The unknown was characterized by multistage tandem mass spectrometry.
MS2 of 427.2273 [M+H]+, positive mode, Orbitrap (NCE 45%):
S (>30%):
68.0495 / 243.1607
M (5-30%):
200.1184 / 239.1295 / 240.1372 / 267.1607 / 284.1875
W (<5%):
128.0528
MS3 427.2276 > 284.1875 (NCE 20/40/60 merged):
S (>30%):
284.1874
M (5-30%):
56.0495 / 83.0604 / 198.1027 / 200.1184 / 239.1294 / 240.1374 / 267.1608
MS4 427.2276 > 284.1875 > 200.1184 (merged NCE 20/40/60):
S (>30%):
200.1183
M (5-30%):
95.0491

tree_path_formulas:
C22H31N6OS+ -(C6H9NOS)-> C16H22N5+ -(C4H8N2)-> C12H14N3+
{"formula": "C22H30N6OS", "class": "Amino acids, peptides, and analogues", "smiles": "Cc1cc(N2CCN(C3CNC(C(=O)N4CCSC4)C3)CC2)n(-c2ccccc2)n1", "name": "Teneligliptin"}
